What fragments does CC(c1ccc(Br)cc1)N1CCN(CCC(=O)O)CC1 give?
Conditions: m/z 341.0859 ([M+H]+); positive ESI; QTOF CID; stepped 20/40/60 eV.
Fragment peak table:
LARGE, above 30% of base peak:
104.062 [C8H8+]; 159.113 [C7H15N2O2+]; 182.981 [C8H8Br+]
MEDIUM, 5-30%:
78.047 [C6H6+]; 99.092 [C5H11N2+]; 103.055 [C8H7+]; 341.086 [C15H22BrN2O2+]
SMALL, below 5%:
77.039 [C6H5+]; 157.098 [C7H13N2O2+]
